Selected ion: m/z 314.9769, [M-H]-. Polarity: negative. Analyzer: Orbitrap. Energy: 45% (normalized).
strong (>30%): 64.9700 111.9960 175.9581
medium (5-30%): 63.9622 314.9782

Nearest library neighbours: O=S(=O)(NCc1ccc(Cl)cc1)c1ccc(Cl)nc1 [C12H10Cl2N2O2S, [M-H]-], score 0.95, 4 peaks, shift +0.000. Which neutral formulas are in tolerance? C12H10Cl2N2O2S (+0.5 ppm), C8H11ClFN2O4PS (-2.5 ppm), C8H8ClF2N2O5P (+4.5 ppm), C10H15Cl2O3PS (-4.7 ppm); 45 CHNOPSFCl formulas within 5 ppm. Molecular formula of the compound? C12H10Cl2N2O2S. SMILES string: O=S(=O)(NCc1ccncc1)c1cc(Cl)ccc1Cl.
